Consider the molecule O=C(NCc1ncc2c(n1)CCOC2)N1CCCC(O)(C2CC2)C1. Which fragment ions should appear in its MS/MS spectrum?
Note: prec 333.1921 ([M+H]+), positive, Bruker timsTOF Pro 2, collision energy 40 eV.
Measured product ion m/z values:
strong (>30%): 122.0608 [C7H8NO+] 124.1128 [C8H14N+] 162.0670 [C8H8N3O+] 192.0775 [C9H10N3O2+]
medium (5-30%): 120.0813 [C8H10N+]
weak (<5%): 96.0811 [C6H10N+] 119.0610 [C7H7N2+] 122.0970 [C8H12N+]
CCS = 182.2
